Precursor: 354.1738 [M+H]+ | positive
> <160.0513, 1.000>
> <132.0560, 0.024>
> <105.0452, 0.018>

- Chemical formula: C19H20FN5O
- Tentative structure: Cc1ccn2ncc(C(=O)N3CCC(Nc4ccccc4F)CC3)c2n1
- Name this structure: N-(2-fluorophenyl)-1-{5-methylpyrazolo[1,5-a]pyrimidine-3-carbonyl}piperidin-4-amine
- Instrument: Bruker timsTOF Pro 2
- Collision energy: 40 eV
